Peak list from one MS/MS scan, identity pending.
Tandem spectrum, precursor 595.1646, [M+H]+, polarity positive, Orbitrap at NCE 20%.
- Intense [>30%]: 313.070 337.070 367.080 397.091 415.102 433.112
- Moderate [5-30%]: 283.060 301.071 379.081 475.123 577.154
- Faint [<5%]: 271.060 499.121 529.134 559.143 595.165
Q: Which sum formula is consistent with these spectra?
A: C27H30O15
Q: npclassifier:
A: Shikimates and Phenylpropanoids; Flavonoids; Flavones
Q: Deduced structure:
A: O=c1cc(-c2ccc(O)cc2)oc2cc(OC3OC(CO)C(O)C(O)C3O)c(C3OC(CO)C(O)C(O)C3O)c(O)c12
Q: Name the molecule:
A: Saponarin
